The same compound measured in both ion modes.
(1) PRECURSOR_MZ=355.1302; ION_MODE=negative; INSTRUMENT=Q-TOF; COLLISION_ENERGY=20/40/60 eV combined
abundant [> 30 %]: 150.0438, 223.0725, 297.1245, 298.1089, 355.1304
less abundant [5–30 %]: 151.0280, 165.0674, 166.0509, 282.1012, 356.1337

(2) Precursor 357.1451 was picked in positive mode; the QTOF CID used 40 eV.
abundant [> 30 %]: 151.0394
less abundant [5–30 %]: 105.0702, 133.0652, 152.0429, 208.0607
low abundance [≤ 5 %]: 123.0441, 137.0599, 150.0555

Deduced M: 356.1375 from 355.1302 as [M-H]-, 356.1378 from 357.1451 as [M+H]+.
Deduce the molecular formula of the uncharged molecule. C19H20N2O5
Major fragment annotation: from the [M+H]+ precursor, 208.0607 C10H10NO4+; 151.0394 C8H7O3+; 150.0555 C8H8NO2+; 133.0652 C9H9O+; 105.0702 C8H9+
Structure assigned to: 4-(carbamoylmethoxy)-N-(3,4-dihydro-2H-1-benzopyran-3-yl)-3-methoxybenzamide
Tentative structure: COc1cc(C(=O)NC2COc3ccccc3C2)ccc1OCC(N)=O
